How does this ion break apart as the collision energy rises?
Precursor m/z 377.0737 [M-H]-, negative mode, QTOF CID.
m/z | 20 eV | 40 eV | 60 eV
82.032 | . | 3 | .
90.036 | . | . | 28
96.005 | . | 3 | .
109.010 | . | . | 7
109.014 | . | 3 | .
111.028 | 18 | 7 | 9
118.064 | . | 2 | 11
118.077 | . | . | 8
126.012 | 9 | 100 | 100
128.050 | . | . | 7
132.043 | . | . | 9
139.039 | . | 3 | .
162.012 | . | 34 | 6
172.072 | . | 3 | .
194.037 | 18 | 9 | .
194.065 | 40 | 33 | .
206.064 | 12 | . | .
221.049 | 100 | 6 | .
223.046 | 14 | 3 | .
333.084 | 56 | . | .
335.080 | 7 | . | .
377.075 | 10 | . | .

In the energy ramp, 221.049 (C11H10ClN2O-) starts as the base peak and 126.012 (C6H5ClN-) ends as it.
- Anyone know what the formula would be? C18H19ClN2O3S
- Tentative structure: Cc1sc(C(=O)O)cc1CN(C)C1CCN(c2ccccc2Cl)C1=O
